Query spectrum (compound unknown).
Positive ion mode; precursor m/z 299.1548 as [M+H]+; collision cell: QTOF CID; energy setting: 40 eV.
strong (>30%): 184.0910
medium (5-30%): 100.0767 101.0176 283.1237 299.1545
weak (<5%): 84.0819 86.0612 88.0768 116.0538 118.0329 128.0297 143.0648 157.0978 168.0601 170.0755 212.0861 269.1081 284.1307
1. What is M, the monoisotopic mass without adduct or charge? 298.1463
2. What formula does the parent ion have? C13H23N4O2S+
3. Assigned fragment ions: 283.1237 C12H19N4O2S+, 184.0910 C8H14N3S+, 100.0767 C5H10NO+
4. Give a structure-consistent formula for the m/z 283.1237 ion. C12H19N4O2S+
5. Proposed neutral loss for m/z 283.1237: CH4
6. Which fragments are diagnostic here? 100.0767 = methylene-morpholinium
7. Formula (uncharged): C13H22N4O2S
8. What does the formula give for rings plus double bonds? 5
9. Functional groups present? amide, aniline nitrogen, morpholine
10. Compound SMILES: CN(CC(=O)N1CCOCC1)c1nc(C(C)(C)C)ns1
11. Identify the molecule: 2-[(3-tert-butyl-1,2,4-thiadiazol-5-yl)(methyl)amino]-1-(morpholin-4-yl)ethan-1-one
